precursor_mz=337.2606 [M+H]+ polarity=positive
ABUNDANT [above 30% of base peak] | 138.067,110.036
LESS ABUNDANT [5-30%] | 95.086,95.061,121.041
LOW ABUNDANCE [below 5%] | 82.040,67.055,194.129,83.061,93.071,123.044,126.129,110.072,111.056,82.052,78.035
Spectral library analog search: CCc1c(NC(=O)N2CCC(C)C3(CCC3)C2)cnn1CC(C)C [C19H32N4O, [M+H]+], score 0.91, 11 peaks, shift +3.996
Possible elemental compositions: C11H32N10S (+0.3 ppm), C18H32N4O2 (+2.4 ppm), C17H37ClN2O2 (-3.1 ppm); 12 CHNOPSFCl formulas within 10 ppm
Neutral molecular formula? C18H32N4O2
Formula, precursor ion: C18H33N4O2+
What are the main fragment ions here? 138.067 C6H8N3O+, 121.041 C6H5N2O+, 95.086 C7H11+, 95.061 C5H7N2+, 67.055 C5H7+
Identify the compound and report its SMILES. CCc1c(NC(=O)N(C)CC2CCCCC2O)cnn1CC(C)C
MS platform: Bruker timsTOF Pro 2
Collision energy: 60 eV
Collision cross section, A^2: 188.4
